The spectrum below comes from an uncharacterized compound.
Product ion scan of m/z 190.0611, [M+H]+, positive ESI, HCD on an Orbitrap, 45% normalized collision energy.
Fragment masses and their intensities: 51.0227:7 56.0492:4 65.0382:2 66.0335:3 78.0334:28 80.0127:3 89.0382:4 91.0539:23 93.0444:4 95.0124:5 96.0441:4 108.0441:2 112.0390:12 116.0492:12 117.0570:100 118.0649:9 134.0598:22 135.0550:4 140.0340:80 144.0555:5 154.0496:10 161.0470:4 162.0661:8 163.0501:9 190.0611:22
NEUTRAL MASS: 189.0538
FRAGMENTS: 162.0661 C8H8N3O+; 144.0555 C8H6N3+; 96.0441 C5H6NO+; 78.0334 C5H4N+
FORMULA: C9H7N3O2
RDBE: 8
GROUPS: carboxylic acid, pyridine, pyrazole
SMILES: O=C(O)c1ccc(-n2cccn2)nc1
